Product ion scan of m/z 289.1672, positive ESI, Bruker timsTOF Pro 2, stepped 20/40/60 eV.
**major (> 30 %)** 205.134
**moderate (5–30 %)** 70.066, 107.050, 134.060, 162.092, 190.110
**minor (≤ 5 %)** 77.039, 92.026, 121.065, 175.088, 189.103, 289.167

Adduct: [M+H]+
Formula: C15H20N4O2
Groups: methoxy; tertiary amine; aniline nitrogen; benzene ring; piperazine
Smiles: c1(CN2CCN(c3cccc(OC)c3)CC2)nnc(C)o1
